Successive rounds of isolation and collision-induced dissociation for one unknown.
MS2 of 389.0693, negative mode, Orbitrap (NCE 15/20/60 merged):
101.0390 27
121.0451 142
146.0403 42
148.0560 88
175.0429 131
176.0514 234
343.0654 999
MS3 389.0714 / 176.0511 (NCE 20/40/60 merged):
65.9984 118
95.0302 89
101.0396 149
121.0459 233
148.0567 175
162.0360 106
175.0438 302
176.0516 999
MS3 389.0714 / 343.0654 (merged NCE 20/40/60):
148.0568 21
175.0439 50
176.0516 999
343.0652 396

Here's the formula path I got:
C19H15ClFN2O4-, minus CH2O2 gives C18H13ClFN2O2-
What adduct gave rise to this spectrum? [M+HCOO]-
Composition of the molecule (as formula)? C18H14ClFN2O2
Annotation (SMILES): c1cc(F)ccc1-c1cc(CC(=O)Nc2cccc(Cl)c2C)no1
